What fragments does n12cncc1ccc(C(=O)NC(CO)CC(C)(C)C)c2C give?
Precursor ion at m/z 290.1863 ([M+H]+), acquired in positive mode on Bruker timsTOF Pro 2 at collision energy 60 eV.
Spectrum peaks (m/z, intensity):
|M/Z|Height|label|
|-----|-----|-----|
|77.0391|40||
|78.0343|4||
|79.0550|15|C6H7+|
|81.0451|6||
|94.0655|3|C6H8N+|
|104.0499|88||
|106.0658|27|C7H8N+|
|120.0816|2|C8H10N+|
|121.0768|13||
|131.0611|100|C8H7N2+|
|132.0455|7||
|133.0539|11||
|133.0755|2|C8H9N2+|
|145.0772|3||
|146.0843|3||
|147.0909|2||
|149.0716|7||
|159.0566|24|C9H7N2O+|
